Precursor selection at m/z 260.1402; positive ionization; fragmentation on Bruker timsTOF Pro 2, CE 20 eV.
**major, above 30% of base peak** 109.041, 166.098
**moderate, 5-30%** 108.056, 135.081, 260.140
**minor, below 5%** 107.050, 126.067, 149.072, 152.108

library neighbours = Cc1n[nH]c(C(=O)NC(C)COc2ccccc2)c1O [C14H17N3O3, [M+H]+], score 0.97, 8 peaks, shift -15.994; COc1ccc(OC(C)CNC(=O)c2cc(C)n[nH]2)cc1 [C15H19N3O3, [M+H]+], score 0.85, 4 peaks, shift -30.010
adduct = [M+H]+
neutral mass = 259.1321
formula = C14H17N3O2
precursor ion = C14H18N3O2+
fragments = 166.098 C8H12N3O+, 135.081 C9H11O+, 109.041 C5H5N2O+, 108.056 C5H6N3+
smiles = Cc1cc(C(=O)NC(C)COc2ccccc2)[nH]n1
name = 3-methyl-N-(1-phenoxypropan-2-yl)-1H-pyrazole-5-carboxamide
